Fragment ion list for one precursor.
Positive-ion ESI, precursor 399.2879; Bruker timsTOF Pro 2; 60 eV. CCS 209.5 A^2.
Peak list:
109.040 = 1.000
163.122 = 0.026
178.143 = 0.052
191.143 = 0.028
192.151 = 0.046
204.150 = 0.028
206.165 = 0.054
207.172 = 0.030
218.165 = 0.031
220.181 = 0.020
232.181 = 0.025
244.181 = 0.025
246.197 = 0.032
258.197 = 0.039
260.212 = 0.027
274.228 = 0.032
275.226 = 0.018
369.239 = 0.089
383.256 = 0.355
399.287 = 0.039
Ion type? [M+H]+
Top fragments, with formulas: 383.256 C21H31N6O+; 369.239 C20H29N6O+; 109.040 C5H5N2O+
What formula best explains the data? C22H34N6O
Any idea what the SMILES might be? CC(C)c1nc(N2CCC(CNC(=O)c3cnn(C)c3)CC2)cc(C(C)(C)C)n1
